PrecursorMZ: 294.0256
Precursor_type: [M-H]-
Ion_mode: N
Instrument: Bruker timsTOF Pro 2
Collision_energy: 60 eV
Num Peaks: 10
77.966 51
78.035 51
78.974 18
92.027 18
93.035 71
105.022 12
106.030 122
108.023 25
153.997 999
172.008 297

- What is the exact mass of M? 295.0326
- Elemental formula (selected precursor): C10H10F2NO5S-
- For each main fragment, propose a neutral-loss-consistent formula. 172.008 C6H6NO3S-; 153.997 C6H4NO2S-; 93.035 C6H5O-; 77.966 NO2S-
- Assign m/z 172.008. C6H6NO3S-
- If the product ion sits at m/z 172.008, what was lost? C4H4F2O2
- So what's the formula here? C10H11F2NO5S
- From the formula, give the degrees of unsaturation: 5
- Functional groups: carboxylic acid; sulfonamide; benzene ring
- Which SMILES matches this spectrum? O=C(O)CCNS(=O)(=O)c1ccccc1OC(F)F
- Which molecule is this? 3-[2-(difluoromethoxy)benzenesulfonamido]propanoic acid
